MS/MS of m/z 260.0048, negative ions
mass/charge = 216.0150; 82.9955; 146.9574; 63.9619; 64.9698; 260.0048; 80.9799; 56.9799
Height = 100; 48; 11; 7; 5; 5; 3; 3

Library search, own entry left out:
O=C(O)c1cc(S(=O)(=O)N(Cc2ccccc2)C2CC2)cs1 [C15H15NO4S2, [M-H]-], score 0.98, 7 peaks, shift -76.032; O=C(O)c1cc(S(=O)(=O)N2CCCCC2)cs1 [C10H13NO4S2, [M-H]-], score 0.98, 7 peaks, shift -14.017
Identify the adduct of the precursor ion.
[M-H]-
Neutral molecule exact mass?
261.0129
Predicted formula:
C9H11NO4S2
Product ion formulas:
216.0150 C8H10NO2S2-, 146.9574 C4H3O2S2-, 82.9955 C4H3S-, 64.9698 HO2S-, 63.9619 O2S-
Molecular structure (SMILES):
O=C(O)c1cc(S(=O)(=O)N2CCCC2)cs1
Instrument:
Orbitrap ID-X
CE:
stepped or merged NCE 15/20/60
